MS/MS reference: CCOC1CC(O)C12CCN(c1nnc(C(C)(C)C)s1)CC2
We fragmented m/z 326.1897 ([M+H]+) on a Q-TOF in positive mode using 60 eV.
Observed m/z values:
large (>30%): 84.9854; 114.0124; 141.0484; 170.0751; 238.1016; 239.1078; 254.1329
medium (5-30%): 77.0385; 79.0543; 82.0651; 83.0492; 91.0545; 97.0651; 108.0687; 154.0446; 198.0702; 224.0857; 224.1226; 236.1220
